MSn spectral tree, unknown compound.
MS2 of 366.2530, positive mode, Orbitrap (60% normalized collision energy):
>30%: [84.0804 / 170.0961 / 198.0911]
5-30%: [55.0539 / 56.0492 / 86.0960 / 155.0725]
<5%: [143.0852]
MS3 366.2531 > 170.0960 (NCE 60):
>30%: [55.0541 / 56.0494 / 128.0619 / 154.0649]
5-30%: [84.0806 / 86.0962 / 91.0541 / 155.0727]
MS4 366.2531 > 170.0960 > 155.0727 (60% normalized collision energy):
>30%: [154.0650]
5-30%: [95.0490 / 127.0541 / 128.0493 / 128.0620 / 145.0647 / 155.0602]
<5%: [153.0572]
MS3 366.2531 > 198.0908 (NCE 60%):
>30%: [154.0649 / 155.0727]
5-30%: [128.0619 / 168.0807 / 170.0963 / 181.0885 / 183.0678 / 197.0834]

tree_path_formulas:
C23H32N3O+ -(C11H20N2O)-> C12H12N+ -(CH3)-> C11H9N+
C23H32N3O+ -(C10H20N2)-> C13H12NO+
Question: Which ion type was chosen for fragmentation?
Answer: [M+H]+
Question: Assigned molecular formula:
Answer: C23H31N3O
Question: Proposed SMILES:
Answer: Cc1ccc(-n2cccc2CC(=O)N2CCC(N3CCCCC3)CC2)cc1
Question: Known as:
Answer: 1-{[1,4'-BIPIPERIDIN]-1'-YL}-2-[1-(4-METHYLPHENYL)-1H-PYRROL-2-YL]ETHAN-1-ONE
